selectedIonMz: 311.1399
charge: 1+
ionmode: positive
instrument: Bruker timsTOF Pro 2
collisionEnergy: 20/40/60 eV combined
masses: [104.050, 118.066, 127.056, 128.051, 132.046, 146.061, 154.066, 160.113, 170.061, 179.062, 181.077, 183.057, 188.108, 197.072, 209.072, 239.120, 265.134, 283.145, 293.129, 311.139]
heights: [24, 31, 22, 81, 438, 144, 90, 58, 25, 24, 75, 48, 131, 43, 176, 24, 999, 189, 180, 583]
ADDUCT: [M+H]+
PRECURSOR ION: C18H19N2O3+
FORMULA: C18H18N2O3
RDBE: 11
GROUPS: carboxylic acid; amide; benzene ring; pyridine
SMILES: O=C(O)c1cc(C(=O)N2CCCCCc3ccccc32)ccn1
